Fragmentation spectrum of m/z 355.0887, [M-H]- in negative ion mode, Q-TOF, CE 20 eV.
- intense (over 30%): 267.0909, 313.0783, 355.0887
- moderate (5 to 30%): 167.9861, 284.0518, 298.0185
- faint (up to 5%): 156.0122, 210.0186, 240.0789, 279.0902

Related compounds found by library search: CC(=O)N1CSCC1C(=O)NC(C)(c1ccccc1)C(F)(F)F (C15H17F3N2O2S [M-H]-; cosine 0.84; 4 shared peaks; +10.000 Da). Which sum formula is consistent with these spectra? C16H21ClN2O3S. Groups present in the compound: amide, thioether, benzene ring, aryl chloride. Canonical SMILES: C(C)(=O)N1CSCC1C(=O)Nc1ccc(OCC(C)C)c(Cl)c1. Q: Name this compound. 3-acetyl-N-[3-chloro-4-(2-methylpropoxy)phenyl]-1,3-thiazolidine-4-carboxamide.
